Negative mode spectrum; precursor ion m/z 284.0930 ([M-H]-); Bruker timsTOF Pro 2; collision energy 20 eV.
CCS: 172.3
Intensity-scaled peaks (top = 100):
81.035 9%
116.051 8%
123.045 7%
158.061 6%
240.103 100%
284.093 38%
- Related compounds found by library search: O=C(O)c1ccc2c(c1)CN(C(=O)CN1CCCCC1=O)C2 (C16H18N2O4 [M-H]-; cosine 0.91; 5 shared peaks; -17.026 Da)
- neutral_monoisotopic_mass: 285.1001
- Candidate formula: C16H15NO4
- Main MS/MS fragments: 240.103 C15H14NO2-; 158.061 C10H8NO-; 123.045 C7H7O2-; 116.051 C8H6N-; 81.035 C5H5O-
- Neutral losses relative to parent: CO2 (carbon dioxide) to 240.103
- Best-matching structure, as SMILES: Cc1ccc(C(=O)N2CC(CC(=O)O)c3ccccc32)o1
